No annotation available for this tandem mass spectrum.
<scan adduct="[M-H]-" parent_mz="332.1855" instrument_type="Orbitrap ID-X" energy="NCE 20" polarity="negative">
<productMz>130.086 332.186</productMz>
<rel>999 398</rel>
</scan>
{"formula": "C19H27NO4", "groups": "carboxylic acid, amide, benzene ring", "smiles": "CCC(C)C(NC(=O)Cc1ccc2c(c1)CCC(C)(C)O2)C(=O)O"}
